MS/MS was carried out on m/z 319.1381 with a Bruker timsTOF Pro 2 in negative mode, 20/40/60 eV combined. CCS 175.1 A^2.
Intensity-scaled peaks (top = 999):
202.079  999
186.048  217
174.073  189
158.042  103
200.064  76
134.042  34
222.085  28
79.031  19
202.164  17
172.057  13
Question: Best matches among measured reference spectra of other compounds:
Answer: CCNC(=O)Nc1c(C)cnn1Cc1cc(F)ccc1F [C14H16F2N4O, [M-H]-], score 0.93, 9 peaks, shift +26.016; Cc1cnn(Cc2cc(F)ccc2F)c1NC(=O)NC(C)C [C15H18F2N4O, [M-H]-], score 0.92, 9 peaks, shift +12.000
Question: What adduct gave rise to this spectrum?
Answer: [M-H]-
Question: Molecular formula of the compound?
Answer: C16H18F2N4O
Question: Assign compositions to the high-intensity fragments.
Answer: 202.079 C11H9FN3-
Question: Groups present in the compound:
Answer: urea; benzene ring; pyrazole; aryl fluoride
Question: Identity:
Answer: 3-(cyclopropylmethyl)-1-{1-[(2,5-difluorophenyl)methyl]-4-methyl-1H-pyrazol-5-yl}urea
Question: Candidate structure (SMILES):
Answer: Cc1cnn(Cc2cc(F)ccc2F)c1NC(=O)NCC1CC1
